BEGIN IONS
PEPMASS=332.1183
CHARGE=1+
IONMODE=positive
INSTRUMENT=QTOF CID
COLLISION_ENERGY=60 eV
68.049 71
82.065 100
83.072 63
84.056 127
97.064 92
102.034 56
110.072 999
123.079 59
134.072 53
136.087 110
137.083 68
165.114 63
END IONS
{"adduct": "[M+H]+", "formula": "C15H17N5O2S", "smiles": "c1(C#N)ccccc1S(=O)(=O)N1CCCC(c2n[nH]c(C)n2)C1"}
